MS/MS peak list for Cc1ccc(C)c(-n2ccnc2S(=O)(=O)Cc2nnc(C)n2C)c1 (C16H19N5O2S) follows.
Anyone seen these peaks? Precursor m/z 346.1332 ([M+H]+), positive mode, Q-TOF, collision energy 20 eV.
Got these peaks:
m/z:110.0715 | y:12; m/z:126.0668 | y:2; m/z:173.1080 | y:12; m/z:219.0588 | y:2;
m/z:221.0749 | y:18; m/z:254.1658 | y:4; m/z:282.1719 | y:100; m/z:346.1333 | y:34
